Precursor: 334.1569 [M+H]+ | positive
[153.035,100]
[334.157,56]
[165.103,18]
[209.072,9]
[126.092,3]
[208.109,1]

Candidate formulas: C11H26Cl2FN5O (-0.7 ppm), C9H22ClF2N7O2 (+1.4 ppm), C17H20FN3O3 (+2.3 ppm), C11H25ClFN3O5 (+8.8 ppm); 49 CHNOPSFCl formulas within 10 ppm. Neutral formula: C17H20FN3O3. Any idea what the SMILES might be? COc1ccc(C(=O)NC2CCC(Cc3nnc(C)o3)C2)cc1F. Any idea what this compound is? 3-fluoro-4-methoxy-N-[(1S,3R)-3-[(5-methyl-1,3,4-oxadiazol-2-yl)methyl]cyclopentyl]benzamide. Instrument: Bruker timsTOF Pro 2. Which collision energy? 20 eV. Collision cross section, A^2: 176.6.
